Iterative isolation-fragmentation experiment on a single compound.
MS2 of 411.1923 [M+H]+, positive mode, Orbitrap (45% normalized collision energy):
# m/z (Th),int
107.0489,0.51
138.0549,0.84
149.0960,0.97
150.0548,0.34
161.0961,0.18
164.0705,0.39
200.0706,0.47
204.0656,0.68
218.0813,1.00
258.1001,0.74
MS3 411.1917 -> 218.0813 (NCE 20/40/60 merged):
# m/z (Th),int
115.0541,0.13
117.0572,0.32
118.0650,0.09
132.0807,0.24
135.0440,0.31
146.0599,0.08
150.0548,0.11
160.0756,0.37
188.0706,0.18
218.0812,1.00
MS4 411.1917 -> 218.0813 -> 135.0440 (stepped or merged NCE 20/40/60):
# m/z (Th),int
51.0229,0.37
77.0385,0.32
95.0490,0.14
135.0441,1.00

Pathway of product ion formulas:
C23H27N2O5+ -(C11H15NO2)-> C12H12NO3+ -(C4H5NO)-> C8H7O2+
FORMULA: C23H26N2O5
SMILES: CC(C)c1ccc(OCC(=O)NCC2CC(=O)N(c3ccc4c(c3)OCO4)C2)cc1
